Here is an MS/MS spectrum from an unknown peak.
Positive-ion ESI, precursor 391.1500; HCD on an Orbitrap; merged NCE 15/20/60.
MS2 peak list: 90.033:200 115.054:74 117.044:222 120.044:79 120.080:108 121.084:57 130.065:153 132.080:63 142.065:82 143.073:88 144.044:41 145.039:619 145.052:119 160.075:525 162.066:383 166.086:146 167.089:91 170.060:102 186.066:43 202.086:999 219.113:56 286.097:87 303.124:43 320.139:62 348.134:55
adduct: [M+H]+
formula: C20H18N6O3
class: Benzenoids / Benzene and substituted derivatives
groups: ester; amide; methoxy; benzene ring; indole
smiles: COC(=O)C(Cc1c[nH]c2ccccc12)NC(=O)c1ccccc1-n1cnnn1
